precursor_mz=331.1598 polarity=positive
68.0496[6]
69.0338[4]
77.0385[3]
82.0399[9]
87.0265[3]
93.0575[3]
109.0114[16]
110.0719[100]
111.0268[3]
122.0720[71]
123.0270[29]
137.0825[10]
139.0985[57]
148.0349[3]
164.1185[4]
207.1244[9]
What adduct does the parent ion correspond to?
[M+H]+
Mass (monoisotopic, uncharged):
330.1514
Which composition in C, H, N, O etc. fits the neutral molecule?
C17H22N4OS
Groups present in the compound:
amide; thioether; benzene ring
Putative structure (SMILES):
CC(C)C(Sc1ccccc1)C(=O)NCc1nnc2n1CCC2
Which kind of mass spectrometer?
Bruker timsTOF Pro 2
Collision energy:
60 eV
Collision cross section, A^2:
175.0
